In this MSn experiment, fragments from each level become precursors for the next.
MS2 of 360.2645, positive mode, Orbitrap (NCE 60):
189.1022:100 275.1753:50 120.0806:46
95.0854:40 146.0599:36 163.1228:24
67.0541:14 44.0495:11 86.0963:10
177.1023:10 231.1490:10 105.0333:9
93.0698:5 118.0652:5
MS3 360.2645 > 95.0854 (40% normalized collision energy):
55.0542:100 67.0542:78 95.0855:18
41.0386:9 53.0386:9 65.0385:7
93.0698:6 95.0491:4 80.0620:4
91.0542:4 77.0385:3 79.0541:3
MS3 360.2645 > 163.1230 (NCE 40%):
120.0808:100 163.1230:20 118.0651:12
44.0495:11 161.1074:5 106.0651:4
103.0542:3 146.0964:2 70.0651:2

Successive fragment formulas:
C21H34N3O2+ -(C14H23N3O2)-> C7H11+
C21H34N3O2+ -(C11H19NO2)-> C10H15N2+
In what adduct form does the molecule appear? [M+H]+
Formula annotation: C21H33N3O2
Molecular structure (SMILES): CC(C)N1CCN(c2ccc(C(=O)NCC3CCCCC3O)cc2)CC1
